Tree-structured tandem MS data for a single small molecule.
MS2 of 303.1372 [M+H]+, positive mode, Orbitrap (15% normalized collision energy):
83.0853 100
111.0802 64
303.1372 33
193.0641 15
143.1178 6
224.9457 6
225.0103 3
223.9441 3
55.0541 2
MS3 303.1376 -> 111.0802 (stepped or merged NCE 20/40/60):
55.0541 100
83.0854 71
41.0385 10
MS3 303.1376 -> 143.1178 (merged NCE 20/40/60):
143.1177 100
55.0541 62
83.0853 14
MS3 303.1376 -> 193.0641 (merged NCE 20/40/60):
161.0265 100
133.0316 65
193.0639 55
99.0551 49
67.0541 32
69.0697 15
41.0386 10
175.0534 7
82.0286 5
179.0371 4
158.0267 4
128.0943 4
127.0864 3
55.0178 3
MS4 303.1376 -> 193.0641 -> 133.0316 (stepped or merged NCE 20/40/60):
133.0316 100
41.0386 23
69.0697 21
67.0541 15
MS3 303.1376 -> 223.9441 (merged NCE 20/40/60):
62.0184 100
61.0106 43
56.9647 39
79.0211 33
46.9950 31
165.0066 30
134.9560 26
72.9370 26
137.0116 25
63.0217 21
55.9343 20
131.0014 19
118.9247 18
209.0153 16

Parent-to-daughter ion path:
C13H23N2O4S+ -(C6H12N2O3S)-> C7H11O+
C13H23N2O4S+ -(C6H8O3S)-> C7H15N2O+
C13H23N2O4S+ -(C7H10O)-> C6H13N2O3S+ -(CH4N2O)-> C5H9O2S+
Q: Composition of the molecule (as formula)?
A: C13H22N2O4S
Q: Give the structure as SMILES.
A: O=C(CC1CCS(=O)(=O)C1)NNC(=O)C1CCCCC1
Q: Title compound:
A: N'-[2-(1,1-dioxidotetrahydro-3-thienyl)acetyl]cyclohexanecarbohydrazide
